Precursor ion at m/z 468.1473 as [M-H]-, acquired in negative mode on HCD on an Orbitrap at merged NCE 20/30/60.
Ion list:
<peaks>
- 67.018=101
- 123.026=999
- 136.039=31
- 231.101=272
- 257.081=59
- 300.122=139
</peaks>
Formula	C25H27NO6S
Name	EiM07-20368
Smiles	COc1ccc2c(C)c(CCC(=O)NC(CSCc3ccccc3)C(=O)O)c(=O)oc2c1C
